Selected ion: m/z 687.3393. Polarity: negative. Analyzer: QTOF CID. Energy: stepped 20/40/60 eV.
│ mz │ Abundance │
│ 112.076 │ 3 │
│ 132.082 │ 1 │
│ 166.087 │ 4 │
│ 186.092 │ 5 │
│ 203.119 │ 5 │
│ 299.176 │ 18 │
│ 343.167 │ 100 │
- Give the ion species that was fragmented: [2M-H]-
- Monoisotopic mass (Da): 344.1736
- What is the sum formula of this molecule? C19H24N2O4
- What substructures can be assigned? carboxylic acid; amide; benzene ring
- Propose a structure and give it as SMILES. O=C(C(C)NC(=O)C1CCCC1)N1CCc2c(cccc2C(=O)O)C1
- Library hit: 2-[2-(cyclopentylformamido)propanoyl]-1,2,3,4-tetrahydroisoquinoline-5-carboxylic acid
